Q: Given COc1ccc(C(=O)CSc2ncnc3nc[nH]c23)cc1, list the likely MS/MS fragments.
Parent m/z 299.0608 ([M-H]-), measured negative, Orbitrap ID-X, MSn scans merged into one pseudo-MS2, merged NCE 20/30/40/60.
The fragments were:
164.0153:100 117.0203:68[C5HN4-] 90.0094:46 163.0077:35[C6H3N4S-] 149.9999:31[C5H2N4S-] 118.0281:25[C5H2N4-] 299.0589:18[C14H11N4O2S-] 130.0281:8 119.0359:8[C5H3N4-] 81.9754:6 167.0165:4[C8H7O2S-] 134.0229:4
